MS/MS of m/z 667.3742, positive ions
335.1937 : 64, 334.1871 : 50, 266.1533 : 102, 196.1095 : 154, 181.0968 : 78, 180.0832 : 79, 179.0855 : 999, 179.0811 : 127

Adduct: [2M+H]+
Neutral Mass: 333.1841
Formula: C21H23N3O
Fragments: 266.1533 C18H20NO+, 179.0855 C14H11+
Smiles: CC(C)C(=O)NCc1ccccc1-c1ccc(Cn2ccnc2)cc1
Instrument: Bruker timsTOF Pro 2
Collision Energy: 60 eV
